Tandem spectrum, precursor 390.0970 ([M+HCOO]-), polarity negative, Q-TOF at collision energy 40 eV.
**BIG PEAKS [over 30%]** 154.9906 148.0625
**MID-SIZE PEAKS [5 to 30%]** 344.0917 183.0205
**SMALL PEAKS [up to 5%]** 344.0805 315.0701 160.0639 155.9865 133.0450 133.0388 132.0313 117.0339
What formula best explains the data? C16H16ClN5O2
Structure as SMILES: Cn1cc2c(NCCc3cc(Cl)c4c(c3)OCCO4)ncnc2n1
